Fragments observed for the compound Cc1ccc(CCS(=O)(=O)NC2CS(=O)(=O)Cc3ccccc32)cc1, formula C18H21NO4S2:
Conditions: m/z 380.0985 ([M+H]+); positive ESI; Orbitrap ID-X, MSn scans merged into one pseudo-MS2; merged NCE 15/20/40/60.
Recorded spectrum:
mass/charge  Relative (%)
91.0541  52.7
115.0542  58.7
116.0619  40.5
117.0697  44.1
119.0854  100.0
135.0262  51.5
181.0316  79.6
183.0474  92.5
